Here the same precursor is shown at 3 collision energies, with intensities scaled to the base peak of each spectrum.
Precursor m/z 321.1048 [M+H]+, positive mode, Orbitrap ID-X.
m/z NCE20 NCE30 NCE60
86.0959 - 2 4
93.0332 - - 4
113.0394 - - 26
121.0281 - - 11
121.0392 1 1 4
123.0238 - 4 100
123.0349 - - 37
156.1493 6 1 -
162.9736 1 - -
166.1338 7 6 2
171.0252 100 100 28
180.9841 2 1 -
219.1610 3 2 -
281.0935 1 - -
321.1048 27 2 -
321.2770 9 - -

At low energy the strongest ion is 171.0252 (C8H5F2O2+), but at high energy 123.0238 (C7H4FO+) outgrows it.
1. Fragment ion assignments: 171.0252 C8H5F2O2+, 123.0238 C7H4FO+, 121.0281 C7H5O2+
2. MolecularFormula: C16H14F2N2O3
3. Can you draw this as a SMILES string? CC1CN(C(=O)c2ccccc2OC(F)F)c2cccnc2O1
